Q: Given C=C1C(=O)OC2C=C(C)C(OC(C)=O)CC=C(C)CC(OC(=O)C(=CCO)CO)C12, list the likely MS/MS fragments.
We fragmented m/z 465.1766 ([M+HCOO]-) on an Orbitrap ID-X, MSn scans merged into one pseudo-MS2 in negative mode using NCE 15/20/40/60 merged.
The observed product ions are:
44.998 100 CHO2-
57.034 14 C3H5O-
67.019 16 C4H3O-
69.034 60 C4H5O-
95.014 18 C5H3O2-
101.024 42 C4H5O3-
113.024 23 C5H5O3-
131.035 72 C5H7O4-
